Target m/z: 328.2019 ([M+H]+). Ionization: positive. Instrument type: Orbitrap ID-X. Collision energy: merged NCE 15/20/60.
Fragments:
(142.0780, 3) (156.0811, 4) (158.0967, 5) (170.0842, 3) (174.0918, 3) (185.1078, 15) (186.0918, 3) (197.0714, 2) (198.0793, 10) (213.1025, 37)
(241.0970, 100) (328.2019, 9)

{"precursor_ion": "C19H26N3O2+", "fragments": "241.0970 C14H13N2O2+, 213.1025 C13H13N2O+, 185.1078 C12H13N2+", "formula": "C19H25N3O2", "smiles": "N(CCC(C)C)C(=O)Cn1nc(-c2ccc(C)c(C)c2)ccc1=O"}
